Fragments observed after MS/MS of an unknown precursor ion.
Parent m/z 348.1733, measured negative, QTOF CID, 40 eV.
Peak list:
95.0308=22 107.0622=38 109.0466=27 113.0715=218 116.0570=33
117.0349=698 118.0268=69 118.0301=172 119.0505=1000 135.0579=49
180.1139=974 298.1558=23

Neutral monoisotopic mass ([M-H]-): 348.1733 + 1.0073 = 349.1806 Da
Mass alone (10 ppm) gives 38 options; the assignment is C18H24FN3O3, error +1.2 ppm, RDBE 8.
With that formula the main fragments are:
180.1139 C9H14N3O-, loss of C9H9FO2
119.0505 C8H7O-, loss of C10H16FN3O2
118.0301 C7H4NO-, loss of C11H19FN2O2
117.0349 C8H5O-, loss of C10H18FN3O2
113.0715 C5H9N2O-, loss of C13H14FNO2
Structure: CN(C)C(=O)N1CCC(C(=O)NC2(c3ccccc3F)COC2)CC1 (C18H24FN3O3).
